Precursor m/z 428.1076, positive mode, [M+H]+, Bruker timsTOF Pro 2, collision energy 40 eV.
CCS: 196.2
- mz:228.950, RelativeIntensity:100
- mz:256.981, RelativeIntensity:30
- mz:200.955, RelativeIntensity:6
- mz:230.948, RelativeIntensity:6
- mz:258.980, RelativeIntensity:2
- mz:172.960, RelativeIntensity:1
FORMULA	C19H26BrNO5
PRECURSOR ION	C19H27BrNO5+
SMILES	CCOC(=O)C1(NC(=O)c2cc(Br)c(OCC)c(OC)c2)CCCCC1
